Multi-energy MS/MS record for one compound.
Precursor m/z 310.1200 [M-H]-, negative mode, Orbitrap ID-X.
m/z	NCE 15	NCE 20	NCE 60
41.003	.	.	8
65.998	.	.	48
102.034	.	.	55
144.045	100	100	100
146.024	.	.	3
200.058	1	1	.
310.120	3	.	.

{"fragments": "144.045 C9H6NO-; 65.998 C3NO-", "formula": "C17H17N3O3", "smiles": "Cc1noc(C)c1CC(=O)NCc1cc(-c2ccccc2)on1"}
